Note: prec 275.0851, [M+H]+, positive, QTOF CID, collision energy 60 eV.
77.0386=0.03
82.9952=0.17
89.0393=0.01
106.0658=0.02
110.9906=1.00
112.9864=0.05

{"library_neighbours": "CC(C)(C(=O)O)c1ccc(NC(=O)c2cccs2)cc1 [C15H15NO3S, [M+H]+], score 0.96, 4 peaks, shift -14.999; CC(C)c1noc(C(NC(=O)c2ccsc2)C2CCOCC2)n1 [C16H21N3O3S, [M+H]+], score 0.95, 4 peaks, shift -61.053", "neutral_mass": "274.0776", "candidate_formulas": "C14H14N2O2S (+0.8 ppm), C7H14N8S2 (-1.7 ppm), C12H16FO4P (+2.9 ppm), C11H15FN2O3S (-3.3 ppm); 41 CHNOPSFCl formulas within 10 ppm", "formula": "C14H14N2O2S", "rdbe": "9", "groups": "amide; benzene ring; thiophene", "smiles": "CNC(=O)Cc1ccc(NC(=O)c2cccs2)cc1"}
